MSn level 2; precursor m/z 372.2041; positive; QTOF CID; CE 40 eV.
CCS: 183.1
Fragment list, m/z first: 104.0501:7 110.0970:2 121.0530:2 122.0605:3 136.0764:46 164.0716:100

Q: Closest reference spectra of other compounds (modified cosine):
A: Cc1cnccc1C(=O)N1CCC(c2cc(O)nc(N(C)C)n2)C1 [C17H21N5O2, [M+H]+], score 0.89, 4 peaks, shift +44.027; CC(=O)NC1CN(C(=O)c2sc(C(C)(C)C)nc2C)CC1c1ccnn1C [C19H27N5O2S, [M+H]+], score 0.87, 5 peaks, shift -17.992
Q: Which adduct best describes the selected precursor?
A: [M+H]+
Q: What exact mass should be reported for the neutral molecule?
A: 371.1957
Q: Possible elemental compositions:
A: C14H28F3N5OS (+0.4 ppm), C19H25N5O3 (+2.9 ppm), C16H29ClF3N3O (+4.6 ppm), C13H30FN5O4S (-9.2 ppm), C12H30N5O6P (+9.3 ppm); 49 CHNOPSFCl formulas within 10 ppm
Q: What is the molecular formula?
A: C19H25N5O3
Q: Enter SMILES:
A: COc1cccc(CCC(=O)N2CCC(C3CC3)C2c2n[nH]c(=O)n2C)n1
